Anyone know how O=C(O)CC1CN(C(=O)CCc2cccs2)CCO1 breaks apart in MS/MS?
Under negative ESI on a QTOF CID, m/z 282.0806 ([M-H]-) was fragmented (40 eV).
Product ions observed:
82.9960 39 C4H3S-
109.0124 12 C6H5S-
111.0277 35 C6H7S-
137.0075 2 C7H5OS-
144.0660 4 C6H10NO3-
155.0173 100
Collision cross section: 166.3
